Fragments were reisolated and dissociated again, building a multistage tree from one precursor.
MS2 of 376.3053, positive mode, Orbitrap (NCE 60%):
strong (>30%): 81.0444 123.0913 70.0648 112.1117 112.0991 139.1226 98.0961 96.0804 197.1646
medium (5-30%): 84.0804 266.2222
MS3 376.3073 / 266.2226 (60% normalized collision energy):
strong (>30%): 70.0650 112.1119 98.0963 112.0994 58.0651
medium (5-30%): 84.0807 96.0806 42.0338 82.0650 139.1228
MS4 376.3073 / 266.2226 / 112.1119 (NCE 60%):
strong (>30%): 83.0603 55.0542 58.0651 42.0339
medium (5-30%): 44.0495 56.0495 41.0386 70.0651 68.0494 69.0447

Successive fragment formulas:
C21H38N5O+, minus C6H10N2 gives C15H28N3O+, minus C8H14N2O gives C7H14N+
{"adduct": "[M+H]+", "formula": "C21H37N5O", "smiles": "CC(C(=O)N1CCCCCC1)N1CCCN(Cc2nccn2C(C)C)CC1"}
